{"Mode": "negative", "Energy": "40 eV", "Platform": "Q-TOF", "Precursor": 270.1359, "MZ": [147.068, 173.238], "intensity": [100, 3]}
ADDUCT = [M-H]-
NEUTRAL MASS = 271.1433
FORMULA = C14H17N5O
GROUPS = urea, pyridine
SMILES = O=C(Nc1ccc2nc(C)nn2c1)N1CCC12CCC2
